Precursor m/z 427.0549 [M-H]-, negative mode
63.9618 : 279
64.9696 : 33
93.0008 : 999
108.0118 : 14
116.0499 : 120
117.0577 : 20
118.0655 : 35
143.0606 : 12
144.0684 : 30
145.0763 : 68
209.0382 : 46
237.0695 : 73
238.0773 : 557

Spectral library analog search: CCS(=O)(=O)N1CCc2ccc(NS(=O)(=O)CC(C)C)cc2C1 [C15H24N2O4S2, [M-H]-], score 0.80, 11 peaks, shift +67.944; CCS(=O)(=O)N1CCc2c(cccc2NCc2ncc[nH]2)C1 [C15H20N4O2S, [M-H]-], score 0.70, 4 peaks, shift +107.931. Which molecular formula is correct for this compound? C18H21ClN2O4S2. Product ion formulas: 116.0499 C8H6N-; 93.0008 C2H5O2S-; 63.9618 O2S-. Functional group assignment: aniline nitrogen; sulfonamide; benzene ring; aryl chloride. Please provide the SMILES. c12cc(NS(=O)(=O)Cc3ccc(Cl)cc3)ccc1CCN(S(=O)(=O)CC)C2. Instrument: Orbitrap ID-X. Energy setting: NCE 60.
